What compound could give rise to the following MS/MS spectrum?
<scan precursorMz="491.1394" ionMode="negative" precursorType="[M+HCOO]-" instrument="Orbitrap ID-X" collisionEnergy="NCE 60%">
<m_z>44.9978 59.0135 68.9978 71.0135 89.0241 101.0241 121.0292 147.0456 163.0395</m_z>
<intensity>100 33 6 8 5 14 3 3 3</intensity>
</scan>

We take [M+HCOO]-, so the intact neutral weighs 491.1394 - 44.9982 = 446.1412 Da.
How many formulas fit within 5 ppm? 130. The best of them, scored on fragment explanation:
C18H21F3N4O6 -0.3 ppm, 100%
C20H27FO8S +0.3 ppm, 100%
C22H16F2N8O -0.7 ppm, 100%
C18H29F3O5S2 +0.8 ppm, 100%
C19H26O12 -2.8 ppm, 98%
Tie-break: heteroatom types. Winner C19H26O12 (-2.8 ppm, RDBE 7); runner-up C18H21F3N4O6 needs more element kinds.
Given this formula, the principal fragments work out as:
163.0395 C9H7O3-, loss of C11H20O11
121.0292 C7H5O2-, loss of C13H22O12
101.0241 C4H5O3-, loss of C16H22O11
89.0241 C3H5O3-, loss of C17H22O11
71.0135 C3H3O2-, loss of C17H24O12
68.9978 C3HO2-, loss of C17H26O12
59.0135 C2H3O2-, loss of C18H24O12; acetate or sugar cross-ring ion
44.9978 CHO2-, loss of C19H26O12
Portions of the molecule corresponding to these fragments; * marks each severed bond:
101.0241 *OC=C(*)C(=O)OC
71.0135 *COC(C)=O
Classification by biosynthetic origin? Terpenoids / Monoterpenoids
Family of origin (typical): Rubiaceae
Annotated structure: Daphylloside (C19H26O12), COC(=O)C1=COC(OC2OC(CO)C(O)C(O)C2O)C2C(COC(C)=O)=CC(O)C12
